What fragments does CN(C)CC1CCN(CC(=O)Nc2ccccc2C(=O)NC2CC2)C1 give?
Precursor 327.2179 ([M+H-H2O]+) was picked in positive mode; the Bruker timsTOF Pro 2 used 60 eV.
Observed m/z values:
+++ [30-100%]: [82.066 96.081 98.097]
++ [5-30%]: [81.059 84.082 96.093]
+ [0-5%]: [173.045 197.105]
CCS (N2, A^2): 180.0
